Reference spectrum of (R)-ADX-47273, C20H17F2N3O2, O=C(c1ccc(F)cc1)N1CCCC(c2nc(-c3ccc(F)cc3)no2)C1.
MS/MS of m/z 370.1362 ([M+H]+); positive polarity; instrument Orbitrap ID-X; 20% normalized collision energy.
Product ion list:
strong (>30%): 123.0239 [C7H4FO+]
medium (5-30%): 206.0977 [C12H13FNO+] 234.0926 370.1360 [C20H18F2N3O2+]
